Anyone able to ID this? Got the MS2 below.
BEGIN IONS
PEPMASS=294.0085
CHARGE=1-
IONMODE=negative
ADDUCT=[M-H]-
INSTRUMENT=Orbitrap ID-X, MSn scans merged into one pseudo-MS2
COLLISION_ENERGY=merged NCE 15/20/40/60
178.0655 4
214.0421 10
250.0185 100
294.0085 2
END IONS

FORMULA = C14H11Cl2NO2
SMILES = O=C(O)Cc1ccccc1Nc1c(Cl)cccc1Cl
NAME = diclofenac
